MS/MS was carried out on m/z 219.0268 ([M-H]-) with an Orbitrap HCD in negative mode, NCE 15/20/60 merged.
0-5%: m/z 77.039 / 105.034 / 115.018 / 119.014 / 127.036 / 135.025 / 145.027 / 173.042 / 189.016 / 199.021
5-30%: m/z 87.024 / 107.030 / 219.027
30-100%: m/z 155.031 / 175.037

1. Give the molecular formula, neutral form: C9H7F3O3
2. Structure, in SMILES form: O=C(O)C(O)c1cccc(C(F)(F)F)c1
3. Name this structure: 3-(Trifluoromethyl)mandelic acid
